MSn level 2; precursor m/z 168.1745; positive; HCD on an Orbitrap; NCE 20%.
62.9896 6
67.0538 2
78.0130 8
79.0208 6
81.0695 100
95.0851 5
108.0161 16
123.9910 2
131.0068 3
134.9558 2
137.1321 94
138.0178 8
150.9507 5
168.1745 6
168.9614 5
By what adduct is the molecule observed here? [M+H]+
So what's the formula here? C11H21N
How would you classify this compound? Monoterpenoids
Classify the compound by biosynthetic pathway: Terpenoids > Monoterpenoids
Name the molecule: N,2,3,3-tetramethylbicyclo[2.2.1]heptan-2-amine
Candidate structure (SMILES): CNC1(C)C2CCC(C2)C1(C)C
